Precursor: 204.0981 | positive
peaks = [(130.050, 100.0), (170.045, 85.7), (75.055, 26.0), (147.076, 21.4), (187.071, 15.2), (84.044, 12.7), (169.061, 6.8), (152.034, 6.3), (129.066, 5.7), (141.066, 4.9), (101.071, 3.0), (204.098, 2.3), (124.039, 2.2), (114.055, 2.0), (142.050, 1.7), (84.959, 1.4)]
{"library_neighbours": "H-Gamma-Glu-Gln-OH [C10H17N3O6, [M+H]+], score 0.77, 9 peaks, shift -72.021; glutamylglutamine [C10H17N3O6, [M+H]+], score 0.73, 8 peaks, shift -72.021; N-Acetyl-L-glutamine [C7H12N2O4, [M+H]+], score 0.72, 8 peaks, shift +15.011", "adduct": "[M+H]+", "neutral_mass": "203.0906", "formula": "C7H13N3O4", "fragments": "170.045 C7H8NO4+; 130.050 C5H8NO3+; 75.055 C2H7N2O+", "neutral_losses": "C5H7NO3 (pyroglutamic acid) to 75.055", "smiles": "NCC(=O)NC(CCC(N)=O)C(=O)O", "name": "Glycyl-l-glutamine", "instrument": "Orbitrap ID-X", "collision_energy": "NCE 20%"}
